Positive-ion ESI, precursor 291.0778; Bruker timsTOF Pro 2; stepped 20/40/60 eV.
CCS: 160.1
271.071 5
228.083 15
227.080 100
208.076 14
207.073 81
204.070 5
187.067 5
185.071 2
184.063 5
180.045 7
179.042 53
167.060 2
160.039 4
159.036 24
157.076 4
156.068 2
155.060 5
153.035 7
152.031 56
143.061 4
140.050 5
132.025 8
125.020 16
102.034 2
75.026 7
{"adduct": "[M+H]+", "formula": "C12H13F3N2OS", "fragments": "271.071 C12H13F2N2OS+; 227.080 C11H10F3N2+; 159.036 C9H4FN2+; 155.060 C10H7N2+; 152.031 C8H4F2N+; 140.050 C10H6N+; 132.025 C8H3FN+; 75.026 C3H7S+", "rdbe": "6", "smiles": "CC(CNc1cc(C#N)ccc1C(F)(F)F)S(C)=O"}
